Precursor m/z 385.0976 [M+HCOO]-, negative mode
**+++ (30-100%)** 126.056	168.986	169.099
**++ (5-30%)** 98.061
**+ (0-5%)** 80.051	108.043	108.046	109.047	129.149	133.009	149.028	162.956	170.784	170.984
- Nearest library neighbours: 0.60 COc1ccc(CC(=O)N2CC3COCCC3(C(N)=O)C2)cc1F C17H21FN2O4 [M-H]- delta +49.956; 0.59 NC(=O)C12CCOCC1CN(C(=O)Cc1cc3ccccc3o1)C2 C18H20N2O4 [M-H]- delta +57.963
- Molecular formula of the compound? C16H18ClFN2O3
- Which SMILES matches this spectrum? C(N)(=O)C12CCOCC1CN(C(=O)Cc1ccc(F)cc1Cl)C2
- Which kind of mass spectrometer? Bruker timsTOF Pro 2
- CE: 60 eV
- CCS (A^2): 194.7
